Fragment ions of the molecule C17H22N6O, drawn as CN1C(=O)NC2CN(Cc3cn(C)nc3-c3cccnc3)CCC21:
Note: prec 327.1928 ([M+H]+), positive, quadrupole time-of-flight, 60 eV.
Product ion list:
[104.0499,20]
[105.0455,33]
[116.0500,20]
[117.0550,24]
[131.0610,100]
[142.0530,31]
[143.0609,68]
[145.0767,30]
[155.0611,16]
[156.0594,22]
[157.0641,38]
[172.0875,30]
Ion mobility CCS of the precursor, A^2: 171.3
